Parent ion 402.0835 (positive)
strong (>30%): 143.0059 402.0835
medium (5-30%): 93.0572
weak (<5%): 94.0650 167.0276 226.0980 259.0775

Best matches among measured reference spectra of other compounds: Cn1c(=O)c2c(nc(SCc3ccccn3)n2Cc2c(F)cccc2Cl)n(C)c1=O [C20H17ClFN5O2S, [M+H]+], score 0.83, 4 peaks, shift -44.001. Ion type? [M+H]+. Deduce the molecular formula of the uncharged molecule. C20H17ClFN3OS. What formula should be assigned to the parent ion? C20H18ClFN3OS+. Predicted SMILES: O=c1nc(SCc2c(F)cccc2Cl)c2c(n1Cc1ccccn1)CCC2. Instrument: Orbitrap ID-X. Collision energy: stepped or merged NCE 20/45/60.
